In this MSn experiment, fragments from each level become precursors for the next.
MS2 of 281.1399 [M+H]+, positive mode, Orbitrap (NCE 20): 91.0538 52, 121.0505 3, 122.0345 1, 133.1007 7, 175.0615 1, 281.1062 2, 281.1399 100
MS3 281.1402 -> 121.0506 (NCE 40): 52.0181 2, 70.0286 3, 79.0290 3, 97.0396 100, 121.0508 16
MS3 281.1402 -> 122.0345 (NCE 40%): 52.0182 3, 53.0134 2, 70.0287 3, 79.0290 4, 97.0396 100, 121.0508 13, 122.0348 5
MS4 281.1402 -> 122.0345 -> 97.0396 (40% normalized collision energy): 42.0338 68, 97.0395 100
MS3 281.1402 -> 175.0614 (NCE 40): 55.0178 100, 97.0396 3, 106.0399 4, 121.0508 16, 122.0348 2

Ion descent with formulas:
C16H17N4O+ -(C11H12O)-> C5H5N4+
C16H17N4O+ -(C8H10)-> C8H7N4O+
Formula: C16H16N4O
Smiles: c1ccnc(-c2noc(C(CC)Cc3ccccc3)n2)n1
